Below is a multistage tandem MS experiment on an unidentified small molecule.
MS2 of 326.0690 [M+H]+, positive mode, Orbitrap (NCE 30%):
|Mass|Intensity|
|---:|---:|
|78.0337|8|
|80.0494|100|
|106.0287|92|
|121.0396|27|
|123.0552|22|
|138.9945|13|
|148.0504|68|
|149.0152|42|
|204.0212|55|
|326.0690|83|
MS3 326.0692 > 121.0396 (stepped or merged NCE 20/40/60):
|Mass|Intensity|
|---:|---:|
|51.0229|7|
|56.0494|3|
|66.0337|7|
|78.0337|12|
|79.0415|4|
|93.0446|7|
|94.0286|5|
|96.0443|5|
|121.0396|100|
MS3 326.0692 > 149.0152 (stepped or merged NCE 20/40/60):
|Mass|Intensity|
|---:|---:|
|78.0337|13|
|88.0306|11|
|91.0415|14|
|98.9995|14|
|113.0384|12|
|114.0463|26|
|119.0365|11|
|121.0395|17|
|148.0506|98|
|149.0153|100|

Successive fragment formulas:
C17H13ClN3O2+ -(C11H8ClNO)-> C6H5N2O+
C17H13ClN3O2+ -(C8H7N3O2)-> C9H6Cl+
1. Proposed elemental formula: C17H12ClN3O2
2. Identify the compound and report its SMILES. c1cc(-c2ccc(Cl)cc2)oc1C=NNC(=O)c1cccnc1
